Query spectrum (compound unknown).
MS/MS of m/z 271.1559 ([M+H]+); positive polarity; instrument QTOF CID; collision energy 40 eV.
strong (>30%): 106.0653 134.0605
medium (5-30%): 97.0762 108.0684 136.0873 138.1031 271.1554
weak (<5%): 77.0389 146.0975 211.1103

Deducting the [M+H]+ adduct from the precursor gives 271.1559 - 1.0073 = 270.1486 Da.
We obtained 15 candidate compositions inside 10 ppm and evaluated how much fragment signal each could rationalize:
C15H18N4O +2.1 ppm, 100%
C12H19FN4O2 -2.1 ppm, 100%
C13H23N2O2P -4.0 ppm, 89%
Result: C15H18N4O (+2.1 ppm, RDBE 9). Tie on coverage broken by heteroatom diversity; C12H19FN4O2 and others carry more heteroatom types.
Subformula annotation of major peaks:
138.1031 C7H12N3+, loss of C8H7NO
136.0873 C7H10N3+, loss of C8H9NO
134.0605 C8H8NO+, loss of C7H11N3
108.0684 C6H8N2+, loss of C9H11N2O
106.0653 C7H8N+, loss of C8H11N3O
Annotated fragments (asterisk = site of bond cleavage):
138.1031 *N(C)c1cc(C)nc(C)n1
136.0873 *N(C)c1cc(C)nc(C)n1
134.0605 *Cc1ccc(C(N)=O)cc1
108.0684 *c1cc(C)nc(C)n1
We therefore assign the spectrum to Cc1cc(N(C)Cc2ccc(C(N)=O)cc2)nc(C)n1, a compound of formula C15H18N4O.
